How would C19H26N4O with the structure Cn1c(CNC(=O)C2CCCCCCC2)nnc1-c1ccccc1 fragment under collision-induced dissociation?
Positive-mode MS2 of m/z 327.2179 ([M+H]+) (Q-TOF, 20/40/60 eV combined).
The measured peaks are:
69.070 4
77.039 5
104.050 4
118.066 13
119.062 5
160.088 47
172.088 28
189.114 41
327.219 100
Collision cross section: 188.3
